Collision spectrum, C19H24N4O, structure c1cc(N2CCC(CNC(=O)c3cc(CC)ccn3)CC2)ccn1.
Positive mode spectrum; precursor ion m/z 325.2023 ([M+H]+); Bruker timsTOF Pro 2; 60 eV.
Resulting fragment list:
<pre>
#1 218.1298 1.000
#2 161.1082 0.180
#3 133.0768 0.178
#4 120.0689 0.150
#5 108.0685 0.214
#6 107.0621 0.365
#7 106.0659 0.197
#8 79.0426 0.168
</pre>
